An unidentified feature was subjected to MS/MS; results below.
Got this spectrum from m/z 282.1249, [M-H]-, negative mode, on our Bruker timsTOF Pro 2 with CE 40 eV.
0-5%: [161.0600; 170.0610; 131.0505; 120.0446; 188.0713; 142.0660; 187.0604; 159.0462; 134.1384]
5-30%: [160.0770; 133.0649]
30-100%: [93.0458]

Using [M-H]-, the arithmetic 282.1249 + 1.0073 gives 283.1322 Da for M.
Elemental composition C16H17N3O2 (+0.4 ppm, RDBE 10), picked from 22 formulas within 10 ppm.
Fragment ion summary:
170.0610 C11H8NO-, loss of C5H8N2O
160.0770 C10H10NO-, loss of C6H6N2O
133.0649 C9H9O-, loss of C7H7N3O
131.0505 C9H7O-, loss of C7H9N3O
93.0458 C5H5N2-, loss of C11H11NO2
Substructures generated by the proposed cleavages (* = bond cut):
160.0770 *CCCNC(=O)c1ccccc1
93.0458 *Nc1cccnc1
The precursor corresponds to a C16H17N3O2 species with structure O=C(CCCNC(=O)c1ccccc1)Nc1cccnc1.
